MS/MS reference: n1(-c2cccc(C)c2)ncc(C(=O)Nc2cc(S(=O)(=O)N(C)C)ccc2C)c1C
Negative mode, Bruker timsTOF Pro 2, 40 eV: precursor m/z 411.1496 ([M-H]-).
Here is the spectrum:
**low [below 5%]** 64.020 / 105.059 / 155.061 / 288.113
**mid [5-30%]** 106.066 / 130.067 / 169.021 / 411.151
**high [above 30% of base peak]** 171.093 / 213.071
CCS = 206.6
